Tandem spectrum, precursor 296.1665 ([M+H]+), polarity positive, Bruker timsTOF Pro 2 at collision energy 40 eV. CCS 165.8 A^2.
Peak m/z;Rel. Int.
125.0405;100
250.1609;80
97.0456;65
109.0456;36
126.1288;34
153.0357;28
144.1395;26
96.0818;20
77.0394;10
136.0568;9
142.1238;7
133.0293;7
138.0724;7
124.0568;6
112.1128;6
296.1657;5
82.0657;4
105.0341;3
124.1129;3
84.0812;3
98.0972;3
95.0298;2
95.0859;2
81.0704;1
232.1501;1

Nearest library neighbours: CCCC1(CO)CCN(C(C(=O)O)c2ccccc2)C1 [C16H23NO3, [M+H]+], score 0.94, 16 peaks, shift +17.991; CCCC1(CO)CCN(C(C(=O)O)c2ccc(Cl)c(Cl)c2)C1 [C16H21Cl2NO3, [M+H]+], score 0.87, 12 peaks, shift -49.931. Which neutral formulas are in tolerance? C16H22FNO3 (+2.9 ppm), C12H21N7S (+4.4 ppm), C11H25N3O4S (+9.0 ppm); 18 CHNOPSFCl formulas within 10 ppm. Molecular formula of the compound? C16H22FNO3. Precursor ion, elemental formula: C16H23FNO3+. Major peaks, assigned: 250.1609 C15H21FNO+, 125.0405 C7H6FO+, 97.0456 C6H6F+. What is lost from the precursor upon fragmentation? CH2O2 (formic acid (or H2O + CO)) to 250.1609. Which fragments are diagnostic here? 109.0456 = fluorobenzyl. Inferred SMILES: CCCC1(CO)CCN(C(C(=O)O)c2ccccc2F)C1.
